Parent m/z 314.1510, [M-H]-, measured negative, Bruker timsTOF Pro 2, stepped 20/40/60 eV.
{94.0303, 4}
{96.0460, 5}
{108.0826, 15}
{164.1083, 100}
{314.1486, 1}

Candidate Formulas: C17H21N3O3 (0.0 ppm), C17H24ClF2N (+5.5 ppm), C12H27FNO5P (-8.9 ppm); 34 CHNOPSFCl formulas within 10 ppm
Formula: C17H21N3O3
Smiles: COc1ccc(NC(=O)N(Cc2ccco2)C2CCCC2)cn1
